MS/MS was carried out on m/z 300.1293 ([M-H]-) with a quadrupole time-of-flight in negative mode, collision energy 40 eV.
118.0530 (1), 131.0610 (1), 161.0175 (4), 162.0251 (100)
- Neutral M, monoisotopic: 301.1361
- Predicted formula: C15H19N5S
- Total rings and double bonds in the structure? 9
- Anyone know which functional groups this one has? thioether; benzene ring; imidazole
- Can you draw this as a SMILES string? CCCn1c(C)nnc1CSc1nc2cc(C)ccc2[nH]1
